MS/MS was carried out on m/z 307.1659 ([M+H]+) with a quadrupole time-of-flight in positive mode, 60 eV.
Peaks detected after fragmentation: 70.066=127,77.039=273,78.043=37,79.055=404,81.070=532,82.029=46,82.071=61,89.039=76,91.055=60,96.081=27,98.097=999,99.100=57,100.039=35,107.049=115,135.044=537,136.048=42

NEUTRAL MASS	306.1580
FORMULA	C16H22N2O4
FRAGMENTS	135.044 C8H7O2+; 107.049 C7H7O+; 98.097 C6H12N+; 89.039 C7H5+; 81.070 C6H9+; 79.055 C6H7+; 77.039 C6H5+; 70.066 C4H8N+
SMILES	COC1CCC(C)N(C(=O)NCc2cccc(C(=O)O)c2)C1
